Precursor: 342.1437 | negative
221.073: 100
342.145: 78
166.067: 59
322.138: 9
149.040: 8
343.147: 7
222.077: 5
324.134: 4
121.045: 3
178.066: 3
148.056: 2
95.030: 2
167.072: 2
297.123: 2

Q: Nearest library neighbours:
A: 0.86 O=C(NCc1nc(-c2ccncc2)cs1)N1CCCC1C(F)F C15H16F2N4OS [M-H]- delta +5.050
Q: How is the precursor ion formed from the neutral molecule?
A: [M-H]-
Q: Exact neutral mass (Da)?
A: 343.1508
Q: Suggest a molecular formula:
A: C16H20F3N3O2
Q: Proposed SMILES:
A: C(CNC(=O)N1CCC(F)(F)CC1)(Cc1ccc(F)cc1)C(N)=O
Q: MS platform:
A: Bruker timsTOF Pro 2
Q: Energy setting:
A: 20/40/60 eV combined
Q: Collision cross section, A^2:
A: 188.2
